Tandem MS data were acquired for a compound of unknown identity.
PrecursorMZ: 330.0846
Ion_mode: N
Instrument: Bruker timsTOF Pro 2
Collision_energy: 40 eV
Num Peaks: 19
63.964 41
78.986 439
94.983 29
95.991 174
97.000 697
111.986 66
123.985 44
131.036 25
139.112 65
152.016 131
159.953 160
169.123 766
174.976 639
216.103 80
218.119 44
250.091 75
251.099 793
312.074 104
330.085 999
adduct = [M-H]-
neutral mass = 331.0912
precursor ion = C14H20NO4S2-
fragments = 312.074 C14H18NO3S2-; 251.099 C13H17NO2S-; 174.976 C5H5NO2S2-; 159.953 C4H2NO2S2-; 152.016 C7H6NOS-; 97.000 C4H3NS-; 95.991 C4H2NS-; 78.986 CH3O2S-
formula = C14H21NO4S2
rdbe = 5
smiles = O=S(C)(=O)c1ccsc1NC(=O)CCCC1CCOCC1
